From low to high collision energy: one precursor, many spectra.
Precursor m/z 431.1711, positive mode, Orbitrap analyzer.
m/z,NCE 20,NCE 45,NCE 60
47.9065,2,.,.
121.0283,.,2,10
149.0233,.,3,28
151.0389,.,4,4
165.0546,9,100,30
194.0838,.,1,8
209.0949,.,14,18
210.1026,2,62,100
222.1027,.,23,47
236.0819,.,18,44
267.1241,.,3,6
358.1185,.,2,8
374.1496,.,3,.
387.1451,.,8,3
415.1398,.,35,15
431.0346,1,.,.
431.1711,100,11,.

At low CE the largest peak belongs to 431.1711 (C24H23N4O4+); by high CE, 210.1026 (C13H12N3+) is largest.
adduct	[M+H]+
fragments	415.1398 C23H19N4O4+, 236.0819 C14H10N3O+, 222.1027 C14H12N3+, 210.1026 C13H12N3+, 165.0546 C9H9O3+, 149.0233 C8H5O3+, 121.0283 C7H5O2+
formula	C24H22N4O4
smiles	COc1ccc(C(=O)NCC(=O)Nc2ccc(-n3cnc4ccccc43)cc2)cc1OC
